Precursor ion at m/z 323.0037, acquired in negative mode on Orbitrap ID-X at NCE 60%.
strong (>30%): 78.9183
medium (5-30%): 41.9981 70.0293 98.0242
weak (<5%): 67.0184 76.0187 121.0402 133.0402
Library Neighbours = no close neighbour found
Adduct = [M-H]-
Formula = C13H13BrN2O3
Fragments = 98.0242 C4H4NO2-, 78.9183 Br-, 70.0293 C3H4NO-
Smiles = CC(O)(CNC(=O)c1cncc(Br)c1)c1ccco1
